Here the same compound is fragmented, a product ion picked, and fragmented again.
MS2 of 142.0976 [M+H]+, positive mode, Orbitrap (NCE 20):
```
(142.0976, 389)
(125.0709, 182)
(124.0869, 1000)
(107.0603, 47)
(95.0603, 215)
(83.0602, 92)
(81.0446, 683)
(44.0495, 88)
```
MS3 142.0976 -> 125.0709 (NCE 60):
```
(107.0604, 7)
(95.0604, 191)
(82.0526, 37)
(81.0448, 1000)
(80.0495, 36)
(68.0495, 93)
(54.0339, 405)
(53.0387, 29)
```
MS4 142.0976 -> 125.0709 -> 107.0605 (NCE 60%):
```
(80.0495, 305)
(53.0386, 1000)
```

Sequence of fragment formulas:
C6H12N3O+ -(H3N)-> C6H9N2O+ -(H2O)-> C6H7N2+
1. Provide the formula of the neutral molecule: C6H11N3O
2. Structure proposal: NC(CO)Cc1cnc[nH]1
3. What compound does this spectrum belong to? L-histidinol
